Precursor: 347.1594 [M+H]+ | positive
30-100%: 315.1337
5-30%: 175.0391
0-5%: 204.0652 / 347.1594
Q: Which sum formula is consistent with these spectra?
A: C18H22N2O5
Q: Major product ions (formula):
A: 315.1337 C17H19N2O4+, 204.0652 C11H10NO3+, 175.0391 C10H7O3+
Q: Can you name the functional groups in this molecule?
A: amide, methoxy, carbamate, benzene ring, piperidine, furan
Q: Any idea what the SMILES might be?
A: COC(=O)N1CCC(CNC(=O)c2cc3cccc(OC)c3o2)CC1
Q: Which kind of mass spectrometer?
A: Orbitrap ID-X
Q: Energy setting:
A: NCE 20%
